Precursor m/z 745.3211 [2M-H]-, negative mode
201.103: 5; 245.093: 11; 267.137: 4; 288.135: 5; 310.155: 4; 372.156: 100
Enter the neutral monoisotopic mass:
373.1638
Formula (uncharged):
C19H23N3O5
Compound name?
2-{4-[2-(3-tert-butyl-1,2,4-oxadiazol-5-yl)benzoyl]morpholin-2-yl}acetic acid
Connectivity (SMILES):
CC(C)(C)c1noc(-c2ccccc2C(=O)N2CCOC(CC(=O)O)C2)n1
Instrument:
Bruker timsTOF Pro 2
Energy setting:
20/40/60 eV combined
CCS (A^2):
267.8
